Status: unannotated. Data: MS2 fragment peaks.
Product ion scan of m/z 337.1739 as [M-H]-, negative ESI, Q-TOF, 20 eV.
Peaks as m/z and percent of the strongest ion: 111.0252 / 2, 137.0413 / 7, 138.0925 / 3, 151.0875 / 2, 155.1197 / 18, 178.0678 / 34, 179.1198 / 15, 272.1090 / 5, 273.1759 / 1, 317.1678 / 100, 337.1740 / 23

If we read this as [M-H]-, the neutral should be 337.1739 + 1.0073 = 338.1812 Da.
34 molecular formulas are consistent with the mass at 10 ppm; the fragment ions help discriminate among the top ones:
C18H24F2N2O2 +1.8 ppm, 97%
C18H27FN2OS -4.8 ppm, 100%
C21H23FN2O +5.1 ppm, 97%
Tie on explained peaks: C18H24F2N2O2 vs C18H27FN2OS. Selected C18H24F2N2O2 at +1.8 ppm, RDBE 7.
Sub-formulas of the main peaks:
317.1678 C18H22FN2O2-, loss of hydrogen fluoride (FH)
272.1090 C16H15FNO2-, loss of C2H8FN
178.0678 C10H9FNO-, loss of C8H14FNO
155.1197 C8H15N2O-, loss of C10H8F2O
Possible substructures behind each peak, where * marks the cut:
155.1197 *NC1(C(=O)NCC)CCCC1
Best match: c1c(F)ccc(C(C)CC(=O)NC2(C(=O)NCC)CCCC2)c1F [C18H24F2N2O2]
Positional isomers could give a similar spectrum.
